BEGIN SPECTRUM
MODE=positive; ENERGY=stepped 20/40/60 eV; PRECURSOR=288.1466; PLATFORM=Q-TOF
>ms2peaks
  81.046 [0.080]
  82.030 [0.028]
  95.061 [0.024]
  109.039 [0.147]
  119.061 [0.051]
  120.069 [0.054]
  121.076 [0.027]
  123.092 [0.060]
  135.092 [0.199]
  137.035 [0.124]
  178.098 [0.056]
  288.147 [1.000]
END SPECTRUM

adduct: [M+H]+
formula: C14H17N5O2
smiles: COc1ccc(C(=O)N2CCCC(c3ncc[nH]3)C2)nn1
name: 3-[3-(1H-imidazol-2-yl)piperidine-1-carbonyl]-6-methoxypyridazine
